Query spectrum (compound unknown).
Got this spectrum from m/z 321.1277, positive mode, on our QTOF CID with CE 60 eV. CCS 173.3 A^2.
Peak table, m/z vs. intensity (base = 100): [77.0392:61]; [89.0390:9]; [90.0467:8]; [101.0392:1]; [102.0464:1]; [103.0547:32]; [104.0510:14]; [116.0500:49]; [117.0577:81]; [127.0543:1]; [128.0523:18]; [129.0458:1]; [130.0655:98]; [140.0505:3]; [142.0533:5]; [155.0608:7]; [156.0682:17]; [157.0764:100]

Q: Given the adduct [M+H]+, what is the neutral mass? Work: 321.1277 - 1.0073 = 320.1204 Da.
57 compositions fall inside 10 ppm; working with C16H20N2O3S (+3.0 ppm; RDBE 8).
Peak-by-peak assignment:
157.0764 C10H9N2+, loss of C6H12O3S
155.0608 C10H7N2+, loss of C6H14O3S
77.0392 C6H5+, loss of C10H16N2O3S; phenyl
The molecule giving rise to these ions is O=S(=O)(CCC1CCCO1)Cc1ccn(-c2ccccc2)n1 (C16H20N2O3S).
